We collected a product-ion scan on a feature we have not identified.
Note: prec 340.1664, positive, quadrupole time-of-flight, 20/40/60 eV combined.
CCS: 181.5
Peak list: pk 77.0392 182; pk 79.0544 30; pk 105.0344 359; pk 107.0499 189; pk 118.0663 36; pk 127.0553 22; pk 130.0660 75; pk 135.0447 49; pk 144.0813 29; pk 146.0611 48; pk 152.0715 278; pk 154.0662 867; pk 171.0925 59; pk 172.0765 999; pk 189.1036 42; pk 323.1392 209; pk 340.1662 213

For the [M+H]+ case the neutral comes to 340.1664 - 1.0073 = 339.1591 Da.
Only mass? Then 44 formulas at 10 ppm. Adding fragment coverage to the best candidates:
C12H21N9OS +0.4 ppm, 100%
C19H21N3O3 +2.5 ppm, 100%
C13H22N7O2P +5.5 ppm, 100%
C12H18FN9O2 +7.0 ppm, 100%
Candidate C19H21N3O3 preferred (+2.5 ppm, RDBE 11); candidates such as C12H21N9OS achieve the same coverage only with more heteroatom kinds.
Product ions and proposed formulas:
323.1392 C19H19N2O3+, loss of ammonia (H3N)
172.0765 C11H10NO+, loss of C8H12N2O2
171.0925 C11H11N2+, loss of C8H11NO3
154.0662 C11H8N+, loss of C8H14N2O3
152.0715 C8H10NO2+, loss of C11H12N2O
130.0660 C9H8N+, loss of C10H14N2O3
107.0499 C7H7O+, loss of C12H15N3O2
105.0344 C7H5O+, loss of C12H17N3O2; benzoyl
77.0392 C6H5+, loss of C13H17N3O3; phenyl
Which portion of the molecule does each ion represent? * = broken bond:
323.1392 *C(=O)c1ccccc1N1CCC(NC(=O)Cc2ccccc2O)C1
172.0765 *C(=O)c1ccccc1N1CCC(*)C1
152.0715 *NC(=O)Cc1ccccc1O
107.0499 *Cc1ccccc1O
Assigned: 2-{3-[2-(2-hydroxyphenyl)acetamido]pyrrolidin-1-yl}benzamide / C19H21N3O3 / O=C(N)c1ccccc1N1CCC(NC(=O)Cc2ccccc2O)C1
